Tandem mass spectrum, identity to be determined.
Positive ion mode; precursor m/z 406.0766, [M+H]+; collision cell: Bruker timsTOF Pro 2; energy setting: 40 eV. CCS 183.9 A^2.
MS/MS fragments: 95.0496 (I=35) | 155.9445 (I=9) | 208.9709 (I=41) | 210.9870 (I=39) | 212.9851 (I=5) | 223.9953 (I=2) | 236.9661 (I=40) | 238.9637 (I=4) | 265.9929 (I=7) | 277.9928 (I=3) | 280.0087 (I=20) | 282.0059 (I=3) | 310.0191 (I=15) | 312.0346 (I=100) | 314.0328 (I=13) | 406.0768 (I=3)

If [M+H]+ is correct, the neutral compound is 406.0766 - 1.0073 = 405.0693 Da.
Elemental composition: C18H20BrN3O3, +1.3 ppm, RDBE 10.
Observed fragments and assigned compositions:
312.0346 C12H15BrN3O2+, loss of C6H6O
310.0191 C12H13BrN3O2+, loss of C6H8O
280.0087 C11H11BrN3O+, loss of C7H10O2
236.9661 C9H6BrN2O+, loss of C9H15NO2
210.9870 C8H8BrN2+, loss of C10H13NO3
208.9709 C8H6BrN2+, loss of C10H15NO3
95.0496 C6H7O+, loss of C12H14BrN3O2
Taken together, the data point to COCCN(Cc1ccc(C)o1)C(=O)c1c(C)nc2ccc(Br)cn12 (C18H20BrN3O3).
